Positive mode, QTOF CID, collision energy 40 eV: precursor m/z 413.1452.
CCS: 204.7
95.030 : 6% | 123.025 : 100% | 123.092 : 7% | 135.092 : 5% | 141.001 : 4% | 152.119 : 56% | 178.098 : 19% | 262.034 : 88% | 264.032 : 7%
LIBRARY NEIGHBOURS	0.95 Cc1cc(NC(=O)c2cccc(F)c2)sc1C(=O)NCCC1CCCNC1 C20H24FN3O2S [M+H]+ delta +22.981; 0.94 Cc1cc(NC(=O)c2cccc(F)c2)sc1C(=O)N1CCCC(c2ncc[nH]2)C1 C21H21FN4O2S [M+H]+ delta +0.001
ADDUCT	[M+H]+
CANDIDATE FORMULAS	C21H21FN4O2S (+2.4 ppm), C18H25ClF4N2S (+3.9 ppm), C17H23F3O8 (+8.3 ppm); 190 CHNOPSFCl formulas within 10 ppm
FORMULA	C21H21FN4O2S
GROUPS	amide; benzene ring; pyrrolidine; thiophene; imidazole; aryl fluoride
SMILES	Cc1cc(NC(=O)c2cccc(F)c2)sc1C(=O)N1CCC(c2nccn2C)C1
